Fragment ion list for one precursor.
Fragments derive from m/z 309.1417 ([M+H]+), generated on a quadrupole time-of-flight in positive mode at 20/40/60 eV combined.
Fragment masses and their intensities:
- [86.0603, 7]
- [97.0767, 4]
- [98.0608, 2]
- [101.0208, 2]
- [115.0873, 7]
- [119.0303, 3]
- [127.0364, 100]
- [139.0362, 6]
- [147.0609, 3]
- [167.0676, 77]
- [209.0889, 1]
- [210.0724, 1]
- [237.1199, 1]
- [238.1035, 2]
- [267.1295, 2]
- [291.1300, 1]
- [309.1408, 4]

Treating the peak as [M+H]+ leaves a neutral of 309.1417 - 1.0073 = 308.1344 Da.
Within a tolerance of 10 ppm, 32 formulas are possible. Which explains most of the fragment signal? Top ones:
C16H18F2N2O2 +2.6 ppm, 94%
C9H15F3N8O +7.6 ppm, 96%
C13H22F2N2O2S -8.4 ppm, 57%
C11H16F4N6 -9.2 ppm, 87%
NOTE: C16H18F2N2O2 and C9H15F3N8O tie on coverage -> reporting C16H18F2N2O2 (+2.6 ppm, RDBE 8)
Top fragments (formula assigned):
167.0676 C10H9F2+, loss of C6H10N2O2
139.0362 C8H5F2+, loss of C8H14N2O2
127.0364 C7H5F2+, loss of C9H14N2O2
115.0873 C5H11N2O+, loss of C11H8F2O
86.0603 C4H8NO+, loss of C12H11F2NO
This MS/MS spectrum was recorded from C1CN(C(=O)C2(c3c(F)cccc3F)CCC2)CCC(=O)N1, which has the formula C16H18F2N2O2.
